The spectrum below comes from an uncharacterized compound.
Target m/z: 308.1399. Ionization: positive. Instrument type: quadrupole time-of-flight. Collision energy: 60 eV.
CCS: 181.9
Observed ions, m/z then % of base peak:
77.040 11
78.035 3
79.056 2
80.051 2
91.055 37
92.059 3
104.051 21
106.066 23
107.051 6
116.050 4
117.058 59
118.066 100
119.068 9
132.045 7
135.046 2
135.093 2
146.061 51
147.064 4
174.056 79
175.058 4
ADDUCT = [M+H]+
FRAGMENTS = 174.056 C10H8NO2+, 146.061 C9H8NO+, 118.066 C8H8N+, 117.058 C8H7N+, 91.055 C7H7+
DIAGNOSTIC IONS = 91.055 = benzyl/tropylium, 77.040 = phenyl
FORMULA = C18H17N3O2
RDBE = 12
SMILES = O=C1CCc2cc(C(=O)N3CCc4ncccc4C3)ccc2N1
